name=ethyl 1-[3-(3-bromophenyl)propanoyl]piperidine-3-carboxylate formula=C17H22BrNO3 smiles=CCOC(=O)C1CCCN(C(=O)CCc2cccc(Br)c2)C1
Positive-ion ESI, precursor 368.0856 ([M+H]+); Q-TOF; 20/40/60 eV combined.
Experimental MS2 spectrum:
strong (>30%): 84.0811 [C5H10N+] 104.0624 [C8H8+] 112.0761 [C6H10NO+] 158.1181 [C8H16NO2+] 368.0862 [C17H23BrNO3+]
medium (5-30%): 101.0600 [C5H9O2+] 182.9806 [C8H8Br+] 294.0492 [C14H17BrNO+] 322.0441 [C15H17BrNO2+]
